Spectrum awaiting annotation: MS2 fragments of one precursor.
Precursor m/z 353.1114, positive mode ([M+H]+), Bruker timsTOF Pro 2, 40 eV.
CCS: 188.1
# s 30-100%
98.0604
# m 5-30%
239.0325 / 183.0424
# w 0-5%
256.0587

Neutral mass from [M+H]+: 353.1114 - 1.0073 = 352.1041 Da.
My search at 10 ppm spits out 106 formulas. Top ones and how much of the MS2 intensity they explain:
C9H18Cl2N10O -0.2 ppm, 100%
C12H13FN8O4 -0.7 ppm, 100%
C13H21ClN2O7 +1.1 ppm, 100%
C17H15F3N2O3 +1.8 ppm, 100%
C15H12N8O3 +2.5 ppm, 100%
Fragment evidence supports C17H15F3N2O3 and C15H12N8O3 equally; accepted formula C17H15F3N2O3 at +1.8 ppm with RDBE 10.
Key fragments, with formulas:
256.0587 C12H9F3NO2+, loss of C5H7NO
239.0325 C12H6F3O2+, loss of C5H10N2O
183.0424 C10H6F3+, loss of C7H10N2O3
98.0604 C5H8NO+, loss of C12H8F3NO2
Answer: C17H15F3N2O3, CN1CC(NC(=O)c2ccc(-c3cccc(C(F)(F)F)c3)o2)CC1=O
